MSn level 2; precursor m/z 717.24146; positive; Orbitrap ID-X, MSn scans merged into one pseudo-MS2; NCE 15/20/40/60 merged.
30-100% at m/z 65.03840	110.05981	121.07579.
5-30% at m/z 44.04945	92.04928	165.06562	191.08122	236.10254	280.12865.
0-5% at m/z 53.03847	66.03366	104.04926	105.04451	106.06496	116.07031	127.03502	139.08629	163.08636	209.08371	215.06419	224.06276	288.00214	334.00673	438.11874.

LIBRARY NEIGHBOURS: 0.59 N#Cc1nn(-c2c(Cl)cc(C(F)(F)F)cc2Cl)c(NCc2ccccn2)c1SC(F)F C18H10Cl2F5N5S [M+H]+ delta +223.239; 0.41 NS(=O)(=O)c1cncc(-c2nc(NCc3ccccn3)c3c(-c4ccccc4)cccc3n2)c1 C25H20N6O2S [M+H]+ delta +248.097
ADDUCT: [M]+
FORMULA: C35H35F2N8O5S+
NAME: Isavuconazonium
SMILES: CNCC(=O)OCc1cccnc1N(C)C(=O)OC(C)[n+]1cnn(CC(O)(c2cc(F)ccc2F)C(C)c2nc(-c3ccc(C#N)cc3)cs2)c1
